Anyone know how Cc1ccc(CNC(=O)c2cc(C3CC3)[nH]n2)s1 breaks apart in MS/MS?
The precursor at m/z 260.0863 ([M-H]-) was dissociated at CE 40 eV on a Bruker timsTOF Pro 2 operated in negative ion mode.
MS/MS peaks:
65.0138	39
65.0164	14
90.0339	3
92.0510	4
97.0116	74
107.0612	100
109.0121	3
118.0298	4
